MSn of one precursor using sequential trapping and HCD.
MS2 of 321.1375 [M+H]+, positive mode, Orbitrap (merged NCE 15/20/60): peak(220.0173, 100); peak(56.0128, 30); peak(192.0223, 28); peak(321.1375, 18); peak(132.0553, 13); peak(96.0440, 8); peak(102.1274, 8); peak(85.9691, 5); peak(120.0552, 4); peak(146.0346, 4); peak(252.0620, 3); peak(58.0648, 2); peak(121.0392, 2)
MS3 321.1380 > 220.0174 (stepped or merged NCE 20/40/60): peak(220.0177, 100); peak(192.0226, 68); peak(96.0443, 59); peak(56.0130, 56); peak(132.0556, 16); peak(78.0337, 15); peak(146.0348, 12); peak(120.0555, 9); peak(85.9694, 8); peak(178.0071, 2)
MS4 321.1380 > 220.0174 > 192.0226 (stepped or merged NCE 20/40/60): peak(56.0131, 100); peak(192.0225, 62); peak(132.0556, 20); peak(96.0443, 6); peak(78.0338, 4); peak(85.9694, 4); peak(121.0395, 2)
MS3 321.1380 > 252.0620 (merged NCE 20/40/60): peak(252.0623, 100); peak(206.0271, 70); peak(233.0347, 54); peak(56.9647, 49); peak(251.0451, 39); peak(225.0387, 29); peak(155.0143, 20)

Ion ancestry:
C15H21N4O2S+ -(C6H15N)-> C9H6N3O2S+ -(CO)-> C8H6N3OS+
formula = C15H20N4O2S
smiles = O=C(CSc1nc(=O)n2ccccc2n1)N(C(C)C)C(C)C
